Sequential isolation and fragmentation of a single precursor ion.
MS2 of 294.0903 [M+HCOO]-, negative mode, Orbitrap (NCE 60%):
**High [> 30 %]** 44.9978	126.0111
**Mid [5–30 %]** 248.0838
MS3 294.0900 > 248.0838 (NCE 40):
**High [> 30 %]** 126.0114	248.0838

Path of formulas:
C15H17ClNO3- -(CH2O2)-> C14H15ClNO-
Formula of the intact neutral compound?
C14H16ClNO
SMILES:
O=C(Nc1cccc(Cl)c1)C1C2CCCCC21
